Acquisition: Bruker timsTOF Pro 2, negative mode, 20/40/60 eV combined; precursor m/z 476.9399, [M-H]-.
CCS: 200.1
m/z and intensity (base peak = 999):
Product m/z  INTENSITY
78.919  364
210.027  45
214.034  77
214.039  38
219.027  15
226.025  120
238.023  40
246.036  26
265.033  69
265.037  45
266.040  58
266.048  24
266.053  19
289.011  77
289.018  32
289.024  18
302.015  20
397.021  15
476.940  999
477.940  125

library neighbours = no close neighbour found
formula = C16H11BrClF3N4OS
fragments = 289.011 C10H5ClF3N4O-, 238.023 C10H3F3N3O-, 78.919 Br-
diagnostic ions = 78.919 = bromide
smiles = O=c1c(Cl)c(NCCc2ccc(Br)s2)cnn1-c1ccc(C(F)(F)F)cn1
